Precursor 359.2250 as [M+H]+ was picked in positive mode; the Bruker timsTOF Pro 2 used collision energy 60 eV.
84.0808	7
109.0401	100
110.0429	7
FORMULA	C20H27FN4O
PRECURSOR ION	C20H28FN4O+
FRAGMENTS	109.0401 C5H5N2O+; 84.0808 C5H10N+
DIAGNOSTIC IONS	84.0808 = tetrahydropyridinium (piperidine type)
SMILES	Cc1cc(C(=O)N2CCC(Nc3ccccc3F)CC2)nn1C(C)(C)C
